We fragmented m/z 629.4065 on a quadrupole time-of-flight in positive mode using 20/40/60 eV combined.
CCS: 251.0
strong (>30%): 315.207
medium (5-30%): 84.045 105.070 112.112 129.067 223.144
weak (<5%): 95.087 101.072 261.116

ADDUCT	[2M+H]+
NEUTRAL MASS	314.1994
FORMULA	C19H26N2O2
PRECURSOR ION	C38H53N4O4+
RDBE	8
SMILES	Cc1ccccc1C1(CNC(=O)C2CCC(=O)N2)CCCCC1
NAME	N-{[1-(2-methylphenyl)cyclohexyl]methyl}-5-oxopyrrolidine-2-carboxamide
